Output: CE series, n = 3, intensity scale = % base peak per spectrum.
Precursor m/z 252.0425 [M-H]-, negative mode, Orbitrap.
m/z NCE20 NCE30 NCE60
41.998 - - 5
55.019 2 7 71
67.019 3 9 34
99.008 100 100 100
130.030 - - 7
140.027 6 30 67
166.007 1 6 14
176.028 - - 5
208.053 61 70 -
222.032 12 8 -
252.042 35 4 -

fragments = 222.032 C11H9ClNO2-, 208.053 C11H11ClNO-, 166.007 C8H5ClNO-, 140.027 C7H7ClN-, 99.008 C4H3O3-, 67.019 C4H3O-, 55.019 C3H3O-
formula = C12H12ClNO3
smiles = Cc1ccc(Cl)cc1N1CC(C(=O)O)CC1=O
